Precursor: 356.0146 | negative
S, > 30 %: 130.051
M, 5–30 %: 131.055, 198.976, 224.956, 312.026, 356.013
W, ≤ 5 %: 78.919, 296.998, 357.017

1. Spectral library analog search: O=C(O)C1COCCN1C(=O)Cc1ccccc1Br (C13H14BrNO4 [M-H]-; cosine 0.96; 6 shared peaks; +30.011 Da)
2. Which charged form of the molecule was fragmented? [M-H]-
3. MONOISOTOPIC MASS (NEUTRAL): 357.0212
4. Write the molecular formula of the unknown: C14H16BrNO5
5. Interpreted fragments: 312.026 C13H15BrNO3-; 224.956 C9H6BrO2-; 198.976 C8H8BrO-; 130.051 C5H8NO3-; 78.919 Br-
6. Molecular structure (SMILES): COc1ccc(Br)cc1CC(=O)N1CCOCC1C(=O)O
7. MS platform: Bruker timsTOF Pro 2
8. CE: 20 eV
9. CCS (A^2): 173.3
